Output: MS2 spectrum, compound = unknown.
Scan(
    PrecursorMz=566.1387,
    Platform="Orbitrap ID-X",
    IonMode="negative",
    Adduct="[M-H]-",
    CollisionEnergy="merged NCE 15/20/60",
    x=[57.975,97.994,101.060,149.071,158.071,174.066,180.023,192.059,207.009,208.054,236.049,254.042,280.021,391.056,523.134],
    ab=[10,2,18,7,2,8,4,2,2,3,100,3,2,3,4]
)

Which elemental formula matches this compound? C23H29N5O8S2. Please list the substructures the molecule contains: ester; amide; lactam; carbamate; thioether; thiazole. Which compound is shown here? Cefcapene pivoxil. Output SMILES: S1CC(COC(N)=O)=C(C(=O)OCOC(=O)C(C)(C)C)N2C(=O)C(NC(=O)C(=CCC)c3csc(N)n3)C12.
